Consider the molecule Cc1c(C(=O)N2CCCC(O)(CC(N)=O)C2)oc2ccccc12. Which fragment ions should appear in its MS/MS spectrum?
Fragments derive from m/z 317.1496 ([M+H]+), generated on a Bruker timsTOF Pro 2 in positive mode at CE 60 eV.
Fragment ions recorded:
159.0446 (100), 103.0543 (92), 77.0386 (39), 131.0493 (13), 115.0546 (11), 102.0466 (4), 96.0806 (3)
CCS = 172.6
